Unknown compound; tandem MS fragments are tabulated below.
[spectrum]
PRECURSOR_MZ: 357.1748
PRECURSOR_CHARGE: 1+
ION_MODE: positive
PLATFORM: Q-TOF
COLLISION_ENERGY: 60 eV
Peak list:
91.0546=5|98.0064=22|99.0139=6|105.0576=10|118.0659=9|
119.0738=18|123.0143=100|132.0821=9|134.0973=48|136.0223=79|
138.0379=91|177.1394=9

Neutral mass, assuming [M+H]+: 357.1748 - 1.0073 = 356.1675 Da.
Formula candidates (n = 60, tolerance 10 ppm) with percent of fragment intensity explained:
C19H24N4OS +1.2 ppm, 100%
C16H25FN4O2S -2.0 ppm, 100%
C17H29N2O2PS -3.4 ppm, 100%
C18H29ClN2OS -3.9 ppm, 100%
C12H21FN10S +5.6 ppm, 100%
While C19H24N4OS and C12H21FN10S explain an equal share of the peaks, the assignment goes to C19H24N4OS (+1.2 ppm, RDBE 10).
Main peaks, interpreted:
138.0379 C7H8NS+, loss of C12H17N3O
136.0223 C7H6NS+, loss of C12H19N3O
134.0973 C9H12N+, loss of C10H13N3OS
123.0143 C6H5NS+, loss of C13H20N3O
98.0064 C4H4NS+, loss of C15H21N3O
Likely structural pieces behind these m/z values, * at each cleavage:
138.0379 *C(c1nccs1)C1CC1
136.0223 *C(c1nccs1)C1CC1
98.0064 *C(*)c1nccs1
This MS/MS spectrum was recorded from c1ccc(C)cc1N1CCN(C(=O)NC(c2nccs2)C2CC2)CC1, which has the formula C19H24N4OS.
